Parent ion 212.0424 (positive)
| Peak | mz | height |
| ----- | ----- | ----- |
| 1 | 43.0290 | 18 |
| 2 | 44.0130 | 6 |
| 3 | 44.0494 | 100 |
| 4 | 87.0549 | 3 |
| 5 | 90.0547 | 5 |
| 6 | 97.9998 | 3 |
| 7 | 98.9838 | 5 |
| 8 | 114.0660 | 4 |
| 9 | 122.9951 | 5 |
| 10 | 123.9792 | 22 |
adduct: [M+H]+
formula: C4H10N3O5P
precursor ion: C4H11N3O5P+
class: Carboxylic acids and derivatives / Amino acids, peptides, and analogues
groups: carboxylic acid, guanidine
smiles: CN(CC(=O)O)C(N)=NP(=O)(O)O
name: Phosphocreatine
instrument: Orbitrap ID-X
collision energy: 60% (normalized)
